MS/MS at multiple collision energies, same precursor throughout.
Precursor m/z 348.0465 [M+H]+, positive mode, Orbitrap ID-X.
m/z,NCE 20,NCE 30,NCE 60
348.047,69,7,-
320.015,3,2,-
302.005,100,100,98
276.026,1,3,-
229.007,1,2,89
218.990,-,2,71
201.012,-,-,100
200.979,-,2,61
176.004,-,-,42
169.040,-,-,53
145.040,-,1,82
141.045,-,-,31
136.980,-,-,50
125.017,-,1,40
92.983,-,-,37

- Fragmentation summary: 302.005 C13H8N3O2S2+, 200.979 C6H5N2O2S2+, 136.980 C5HN2OS+, 125.017 C5H5N2S+
- Molecular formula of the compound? C15H13N3O3S2
- Translate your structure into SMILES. CCOC(=O)c1cnc(SC)nc1Sc1nc2ccccc2o1
- What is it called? ethyl 4-(1,3-benzoxazol-2-ylsulfanyl)-2-(methylsulfanyl)-5-pyrimidinecarboxylate
